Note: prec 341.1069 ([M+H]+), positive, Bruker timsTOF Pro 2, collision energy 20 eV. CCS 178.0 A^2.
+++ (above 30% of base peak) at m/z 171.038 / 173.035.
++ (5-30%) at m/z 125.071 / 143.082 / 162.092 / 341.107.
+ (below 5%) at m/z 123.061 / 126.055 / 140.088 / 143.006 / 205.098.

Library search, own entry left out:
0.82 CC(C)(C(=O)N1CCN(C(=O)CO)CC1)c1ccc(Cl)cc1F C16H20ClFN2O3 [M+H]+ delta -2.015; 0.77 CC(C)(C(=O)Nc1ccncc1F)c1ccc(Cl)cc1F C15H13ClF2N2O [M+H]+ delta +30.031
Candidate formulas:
C16H18ClFN2O3 (+1.8 ppm), C22H13FN2O (-4.6 ppm), C13H17F4N2O2P (+9.5 ppm); 89 CHNOPSFCl formulas within 10 ppm
Identify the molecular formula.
C16H18ClFN2O3
SMILES:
CC(C)(C(=O)NCCN1C(=O)CCC1=O)c1ccc(Cl)cc1F
